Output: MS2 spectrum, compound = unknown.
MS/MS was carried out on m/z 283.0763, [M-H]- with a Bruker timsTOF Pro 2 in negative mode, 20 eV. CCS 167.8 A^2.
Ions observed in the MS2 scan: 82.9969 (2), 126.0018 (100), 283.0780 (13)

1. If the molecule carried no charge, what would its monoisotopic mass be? 284.0831
2. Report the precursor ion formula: C12H15N2O4S-
3. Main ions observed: 126.0018 C5H4NOS-
4. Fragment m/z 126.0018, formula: C5H4NOS-
5. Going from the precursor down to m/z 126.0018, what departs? C7H11NO3
6. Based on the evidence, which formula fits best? C12H16N2O4S
7. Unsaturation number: 6
8. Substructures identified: amide; methoxy; thiophene
9. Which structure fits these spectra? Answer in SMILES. COC1(CNC(=O)c2cc(C(N)=O)cs2)CCOC1
